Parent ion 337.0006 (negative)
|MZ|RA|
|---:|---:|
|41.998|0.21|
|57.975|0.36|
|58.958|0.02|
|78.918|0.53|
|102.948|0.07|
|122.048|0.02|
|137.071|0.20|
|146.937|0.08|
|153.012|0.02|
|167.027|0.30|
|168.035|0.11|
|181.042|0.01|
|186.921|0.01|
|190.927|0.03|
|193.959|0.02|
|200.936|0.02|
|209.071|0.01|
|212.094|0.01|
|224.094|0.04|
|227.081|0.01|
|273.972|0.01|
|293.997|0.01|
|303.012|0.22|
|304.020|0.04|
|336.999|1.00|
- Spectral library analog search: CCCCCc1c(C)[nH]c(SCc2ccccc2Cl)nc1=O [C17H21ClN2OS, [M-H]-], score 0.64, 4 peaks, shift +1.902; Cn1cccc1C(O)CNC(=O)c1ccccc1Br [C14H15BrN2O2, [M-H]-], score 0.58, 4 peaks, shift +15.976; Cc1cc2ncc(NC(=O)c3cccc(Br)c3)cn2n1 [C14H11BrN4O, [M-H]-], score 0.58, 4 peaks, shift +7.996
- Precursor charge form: [M-H]-
- Monoisotopic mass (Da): 338.0088
- Proposed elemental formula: C14H15BrN2OS
- Fragment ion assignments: 168.035 C7H8N2OS-; 167.027 C7H7N2OS-; 137.071 C7H9N2O-; 78.918 Br-; 41.998 CNO-
- Predicted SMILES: CCc1c(C)[nH]c(SCc2ccc(Br)cc2)nc1=O
- Which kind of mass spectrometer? Orbitrap ID-X
- Energy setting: merged NCE 20/45/60
